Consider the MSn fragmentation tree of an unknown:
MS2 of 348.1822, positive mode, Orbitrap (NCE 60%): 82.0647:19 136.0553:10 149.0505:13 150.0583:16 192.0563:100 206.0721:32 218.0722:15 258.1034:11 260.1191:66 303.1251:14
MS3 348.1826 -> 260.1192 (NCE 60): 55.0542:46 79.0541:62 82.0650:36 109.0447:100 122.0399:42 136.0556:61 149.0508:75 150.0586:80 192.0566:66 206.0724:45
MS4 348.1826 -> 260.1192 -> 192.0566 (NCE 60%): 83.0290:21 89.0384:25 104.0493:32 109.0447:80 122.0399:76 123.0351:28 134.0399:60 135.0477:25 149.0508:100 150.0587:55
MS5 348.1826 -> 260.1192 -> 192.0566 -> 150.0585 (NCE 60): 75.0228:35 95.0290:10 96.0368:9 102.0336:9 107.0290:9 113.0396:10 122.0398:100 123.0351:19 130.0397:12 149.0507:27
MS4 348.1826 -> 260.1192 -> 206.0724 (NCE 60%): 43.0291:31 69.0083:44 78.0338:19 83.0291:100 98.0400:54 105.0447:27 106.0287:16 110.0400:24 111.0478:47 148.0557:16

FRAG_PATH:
C17H23FN5O2+ -(C3H8N2O)-> C14H15FN3O+ -(C5H8)-> C9H7FN3O+ -(CNO)-> C8H7FN2+
C17H23FN5O2+ -(C3H8N2O)-> C14H15FN3O+ -(C4H6)-> C10H9FN3O+
Adduct	[M+H]+
Formula	C17H22FN5O2
Smiles	CCNC(=O)N1CCC(Cc2n[nH]c(=O)n2-c2ccccc2F)CC1
